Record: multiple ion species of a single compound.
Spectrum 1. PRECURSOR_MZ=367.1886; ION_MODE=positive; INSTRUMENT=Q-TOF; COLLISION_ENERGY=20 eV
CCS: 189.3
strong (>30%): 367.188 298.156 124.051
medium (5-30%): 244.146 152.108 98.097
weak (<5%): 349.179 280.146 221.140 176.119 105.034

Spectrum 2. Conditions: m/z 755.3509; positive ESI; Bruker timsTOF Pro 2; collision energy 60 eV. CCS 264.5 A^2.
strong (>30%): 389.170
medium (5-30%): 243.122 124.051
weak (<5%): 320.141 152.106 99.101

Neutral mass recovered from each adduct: 366.1813 from 367.1886 as [M+H]+, 366.1808 from 755.3509 as [2M+Na]+.
Molecular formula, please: C19H22N6O2
Peak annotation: from the [M+H]+ precursor, 298.156 C17H20N3O2+, 244.146 C14H18N3O+, 152.108 C9H14NO+, 124.051 C5H6N3O+, 98.097 C6H12N+
Structure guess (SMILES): O=C(CCn1cncn1)N1CCCCCC1c1noc(-c2ccccc2)n1
Record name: 1-[2-(5-phenyl-1,2,4-oxadiazol-3-yl)azepan-1-yl]-3-(1H-1,2,4-triazol-1-yl)propan-1-one
